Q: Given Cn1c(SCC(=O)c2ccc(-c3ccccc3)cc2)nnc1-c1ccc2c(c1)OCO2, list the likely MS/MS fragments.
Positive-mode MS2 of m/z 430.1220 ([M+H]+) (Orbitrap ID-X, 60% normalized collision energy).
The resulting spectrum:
DOMINANT [over 30%]: 162.0549, 167.0854 [C13H11+], 234.0332 [C10H8N3O2S+]
INTERMEDIATE [5 to 30%]: 147.0313, 149.0232, 152.0619 [C12H8+], 165.0699 [C13H9+], 166.0776 [C13H10+], 181.0646 [C13H9O+], 204.0766 [C10H10N3O2+], 235.0410, 236.0489 [C10H10N3O2S+], 248.0486 [C11H10N3O2S+]
MINOR [up to 5%]: 148.0390, 153.0697 [C12H9+], 203.0688 [C10H9N3O2+]
